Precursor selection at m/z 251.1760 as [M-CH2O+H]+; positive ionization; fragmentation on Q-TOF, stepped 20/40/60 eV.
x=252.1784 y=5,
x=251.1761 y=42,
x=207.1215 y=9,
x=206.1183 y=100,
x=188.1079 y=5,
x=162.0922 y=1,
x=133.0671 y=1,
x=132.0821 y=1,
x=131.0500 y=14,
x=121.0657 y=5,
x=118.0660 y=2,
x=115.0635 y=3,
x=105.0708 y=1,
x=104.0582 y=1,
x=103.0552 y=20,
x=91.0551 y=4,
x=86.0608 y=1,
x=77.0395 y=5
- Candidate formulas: C12H25FN2O4 (-2.0 ppm), C15H24N2O3 (+2.1 ppm), C13H26F2N2S (+2.9 ppm), C13H21FN6 (-6.7 ppm), C15H27ClF2 (+8.4 ppm); 13 CHNOPSFCl formulas within 10 ppm
- Formula: C15H24N2O3
- Note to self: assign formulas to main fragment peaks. 206.1183 C12H16NO2+; 188.1079 C12H14NO+; 131.0500 C9H7O+; 121.0657 C8H9O+; 103.0552 C8H7+; 91.0551 C7H7+; 77.0395 C6H5+
- Number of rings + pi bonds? 5
- What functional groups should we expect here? amide; tertiary amine; morpholine; furan
- Structure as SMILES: CCCNC(=O)CN1CCOCC1c1ccc(CC)o1
- Annotated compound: 2-[3-(5-ethylfuran-2-yl)morpholin-4-yl]-N-propylacetamide
